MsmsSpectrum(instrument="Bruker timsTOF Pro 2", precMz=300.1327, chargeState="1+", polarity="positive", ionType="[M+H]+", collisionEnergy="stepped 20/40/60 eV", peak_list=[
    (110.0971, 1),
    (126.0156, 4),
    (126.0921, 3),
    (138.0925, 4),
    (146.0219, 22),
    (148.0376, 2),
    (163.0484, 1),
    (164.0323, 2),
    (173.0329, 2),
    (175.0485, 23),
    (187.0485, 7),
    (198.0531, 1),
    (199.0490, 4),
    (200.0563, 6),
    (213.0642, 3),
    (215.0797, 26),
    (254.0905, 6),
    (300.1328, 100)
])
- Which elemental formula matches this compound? C14H16F3N3O
- Can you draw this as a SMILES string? N1(C2CCN(c3cc(C(F)(F)F)ccn3)C2)CCCC1=O
- What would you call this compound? 1'-[4-(trifluoromethyl)pyridin-2-yl]-[1,3'-bipyrrolidin]-2-one
